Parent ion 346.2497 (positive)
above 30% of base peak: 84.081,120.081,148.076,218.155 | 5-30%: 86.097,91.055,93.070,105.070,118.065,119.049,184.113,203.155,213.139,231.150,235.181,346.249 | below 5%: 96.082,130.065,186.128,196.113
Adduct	[M+H]+
Formula	C20H31N3O2
Name	(2S)-N-({2-[(2,6-dimethylmorpholin-4-yl)methyl]phenyl}methyl)piperidine-2-carboxamide
Smiles	CC1CN(Cc2ccccc2CNC(=O)C2CCCCN2)CC(C)O1
Instrument	Bruker timsTOF Pro 2
Collision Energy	40 eV
Ccs	185.7
